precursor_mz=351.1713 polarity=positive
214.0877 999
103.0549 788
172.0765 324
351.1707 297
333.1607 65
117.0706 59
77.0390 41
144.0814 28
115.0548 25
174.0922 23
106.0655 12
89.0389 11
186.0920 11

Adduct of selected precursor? [M+H]+. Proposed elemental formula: C21H22N2O3. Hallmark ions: 77.0390 = phenyl. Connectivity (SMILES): COCc1ccc(NC(=O)CCc2nc(C)c(-c3ccccc3)o2)cc1. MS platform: Bruker timsTOF Pro 2. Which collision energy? 20/40/60 eV combined. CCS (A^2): 197.0.
